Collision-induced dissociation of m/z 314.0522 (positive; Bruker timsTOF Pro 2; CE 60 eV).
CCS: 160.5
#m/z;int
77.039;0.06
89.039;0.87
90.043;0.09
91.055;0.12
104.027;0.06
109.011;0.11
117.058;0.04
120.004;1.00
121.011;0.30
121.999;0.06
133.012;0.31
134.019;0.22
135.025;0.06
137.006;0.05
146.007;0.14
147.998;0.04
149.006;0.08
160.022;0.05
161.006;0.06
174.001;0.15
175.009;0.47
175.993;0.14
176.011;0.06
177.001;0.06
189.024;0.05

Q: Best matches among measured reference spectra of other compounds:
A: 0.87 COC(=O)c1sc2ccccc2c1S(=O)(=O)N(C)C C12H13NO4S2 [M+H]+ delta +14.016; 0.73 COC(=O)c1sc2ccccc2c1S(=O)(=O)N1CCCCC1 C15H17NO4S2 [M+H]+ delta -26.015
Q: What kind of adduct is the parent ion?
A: [M+H]+
Q: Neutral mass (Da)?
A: 313.0442
Q: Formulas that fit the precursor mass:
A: C13H15NO4S2 (+2.2 ppm), C8H10F3N5O3S (-2.3 ppm), C9H16Cl2F3NO3 (-3.2 ppm), C9H14F2N3O3PS (-3.9 ppm), C16H9ClFN3O (+9.9 ppm); 68 CHNOPSFCl formulas within 10 ppm
Q: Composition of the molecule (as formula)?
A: C13H15NO4S2
Q: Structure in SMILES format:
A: CCN(C)S(=O)(=O)c1c(C(=O)OC)sc2ccccc12
Q: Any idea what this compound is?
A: methyl 3-[ethyl(methyl)sulfamoyl]-1-benzothiophene-2-carboxylate
